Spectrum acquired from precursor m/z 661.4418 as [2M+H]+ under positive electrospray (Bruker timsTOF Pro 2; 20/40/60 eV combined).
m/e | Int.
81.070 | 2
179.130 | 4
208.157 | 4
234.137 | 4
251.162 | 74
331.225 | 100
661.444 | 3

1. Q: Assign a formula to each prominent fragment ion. 331.225 C17H27N6O+, 251.162 C11H19N6O+, 234.137 C11H16N5O+, 208.157 C10H18N5+, 179.130 C9H15N4+
2. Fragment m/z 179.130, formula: C9H15N4+
3. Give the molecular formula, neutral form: C17H26N6O
4. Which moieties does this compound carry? tertiary amine, urea
5. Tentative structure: CCc1nnc2n1CCN(C1CN(C(=O)NC3C=CCCC3)C1)C2
